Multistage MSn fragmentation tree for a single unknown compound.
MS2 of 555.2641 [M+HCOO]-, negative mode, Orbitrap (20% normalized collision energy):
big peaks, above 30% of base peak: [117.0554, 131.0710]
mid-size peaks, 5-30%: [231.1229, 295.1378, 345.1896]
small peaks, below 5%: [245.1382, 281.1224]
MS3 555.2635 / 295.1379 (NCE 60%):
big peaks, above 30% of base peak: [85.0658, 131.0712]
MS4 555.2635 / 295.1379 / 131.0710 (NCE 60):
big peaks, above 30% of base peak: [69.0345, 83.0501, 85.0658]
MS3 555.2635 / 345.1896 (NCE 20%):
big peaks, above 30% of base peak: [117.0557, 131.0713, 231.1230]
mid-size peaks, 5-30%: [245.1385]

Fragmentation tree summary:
C24H43O14-, minus C12H20O6 gives C12H23O8-, minus C6H12O5 gives C6H11O3-
C24H43O14-, minus C7H14O7 gives C17H29O7-
What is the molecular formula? C23H42O12. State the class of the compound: Depsipeptides. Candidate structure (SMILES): CCC(C)C(O)C(=O)OC(C(=O)OC(C(=O)OCC(O)C(O)C(O)C(O)CO)C(C)CC)C(C)C.
